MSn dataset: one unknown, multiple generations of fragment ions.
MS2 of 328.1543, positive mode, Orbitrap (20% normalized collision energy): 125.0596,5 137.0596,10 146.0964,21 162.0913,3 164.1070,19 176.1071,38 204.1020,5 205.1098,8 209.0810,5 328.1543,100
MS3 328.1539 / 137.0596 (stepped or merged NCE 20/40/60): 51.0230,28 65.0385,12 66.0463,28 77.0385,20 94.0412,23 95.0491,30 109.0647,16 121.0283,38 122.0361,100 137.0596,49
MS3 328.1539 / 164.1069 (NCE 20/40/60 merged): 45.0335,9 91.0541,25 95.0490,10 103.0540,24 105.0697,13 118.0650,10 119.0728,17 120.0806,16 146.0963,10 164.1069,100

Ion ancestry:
C19H22NO4+, minus C11H13NO2 gives C8H9O2+
C19H22NO4+, minus C9H8O3 gives C10H14NO+
{"adduct": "[M+H]+", "formula": "C19H21NO4", "smiles": "COc1ccccc1OCC(=O)N1CCOC(c2ccccc2)C1"}
